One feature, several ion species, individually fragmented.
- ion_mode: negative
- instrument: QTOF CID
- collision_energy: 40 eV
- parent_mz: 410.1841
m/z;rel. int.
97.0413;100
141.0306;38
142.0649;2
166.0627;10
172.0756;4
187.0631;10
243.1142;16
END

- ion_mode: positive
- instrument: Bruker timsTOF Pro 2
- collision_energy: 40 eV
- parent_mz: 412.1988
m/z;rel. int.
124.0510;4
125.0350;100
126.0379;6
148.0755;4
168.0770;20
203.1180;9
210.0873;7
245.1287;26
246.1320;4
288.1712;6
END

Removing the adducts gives 411.1914 from 410.1841 as [M-H]-; 411.1915 from 412.1988 as [M+H]+.
1. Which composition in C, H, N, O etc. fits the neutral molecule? C21H25N5O4
2. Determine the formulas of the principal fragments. from the [M-H]- precursor, 243.1142 C14H15N2O2-, 172.0756 C11H10NO-, 166.0627 C7H8N3O2-, 97.0413 C4H5N2O-
3. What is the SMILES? COc1cccc(-n2nc(C)c(C3COCCN3C(=O)c3cn(C)c(=O)[nH]3)c2C)c1
